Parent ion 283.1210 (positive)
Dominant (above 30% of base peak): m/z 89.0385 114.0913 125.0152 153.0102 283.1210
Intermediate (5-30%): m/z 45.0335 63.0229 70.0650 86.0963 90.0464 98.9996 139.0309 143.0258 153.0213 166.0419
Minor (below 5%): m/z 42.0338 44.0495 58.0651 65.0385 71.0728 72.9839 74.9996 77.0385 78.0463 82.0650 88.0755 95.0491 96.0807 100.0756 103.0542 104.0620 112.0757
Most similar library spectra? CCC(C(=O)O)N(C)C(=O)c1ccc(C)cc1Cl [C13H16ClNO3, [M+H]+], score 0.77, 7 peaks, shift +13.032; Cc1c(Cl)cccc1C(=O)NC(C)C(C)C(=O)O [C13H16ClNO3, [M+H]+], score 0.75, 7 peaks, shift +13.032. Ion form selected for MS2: [M+H]+. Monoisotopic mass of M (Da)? 282.1135. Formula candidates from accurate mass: C11H22O6S (+0.1 ppm), C14H19ClN2O2 (+0.8 ppm), C9H16F2N4O4 (-0.8 ppm), C7H19ClN8S (-1.7 ppm), C12H18N4O2S (-4.7 ppm); 13 CHNOPSFCl formulas within 5 ppm. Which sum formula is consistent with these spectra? C14H19ClN2O2. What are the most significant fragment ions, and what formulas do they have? 153.0102 C8H6ClO+, 125.0152 C7H6Cl+, 114.0913 C6H12NO+, 90.0464 C7H6+, 89.0385 C7H5+, 86.0963 C5H12N+, 70.0650 C4H8N+, 45.0335 C2H5O+. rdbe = 6. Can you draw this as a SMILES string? Cc1ccc(C(=O)NCC2CN(C)CCO2)cc1Cl. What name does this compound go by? 3-chloro-4-methyl-N-[(4-methylmorpholin-2-yl)methyl]benzamide. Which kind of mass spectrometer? Orbitrap ID-X, MSn scans merged into one pseudo-MS2. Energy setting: merged NCE 20/30/40/60.
